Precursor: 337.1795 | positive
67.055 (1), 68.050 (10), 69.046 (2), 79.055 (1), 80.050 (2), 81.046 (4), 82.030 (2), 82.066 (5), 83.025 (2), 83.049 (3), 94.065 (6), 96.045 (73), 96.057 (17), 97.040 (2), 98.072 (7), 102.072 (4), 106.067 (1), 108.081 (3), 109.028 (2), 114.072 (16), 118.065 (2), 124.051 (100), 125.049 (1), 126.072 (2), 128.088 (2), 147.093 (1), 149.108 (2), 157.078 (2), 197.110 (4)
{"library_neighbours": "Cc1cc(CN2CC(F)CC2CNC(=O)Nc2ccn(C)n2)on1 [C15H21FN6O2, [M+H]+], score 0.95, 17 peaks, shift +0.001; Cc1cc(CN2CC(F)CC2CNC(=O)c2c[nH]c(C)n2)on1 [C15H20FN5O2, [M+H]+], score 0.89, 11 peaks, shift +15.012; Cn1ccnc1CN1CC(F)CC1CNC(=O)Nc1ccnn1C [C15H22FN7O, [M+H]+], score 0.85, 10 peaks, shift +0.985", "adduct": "[M+H]+", "candidate_formulas": "C22H24O3 (-1.0 ppm), C15H21FN6O2 (+3.6 ppm), C16H29ClO5 (+5.6 ppm), C20H23F3O (+6.3 ppm); 39 CHNOPSFCl formulas within 10 ppm", "formula": "C15H21FN6O2", "fragments": "114.072 C6H9FN+; 98.072 C4H8N3+; 94.065 C6H8N+; 82.066 C5H8N+; 68.050 C4H6N+", "smiles": "Cc1cc(CN2CC(F)CC2CNC(=O)Nc2ccnn2C)on1", "instrument": "Bruker timsTOF Pro 2", "collision_energy": "60 eV", "ccs": "179.1"}
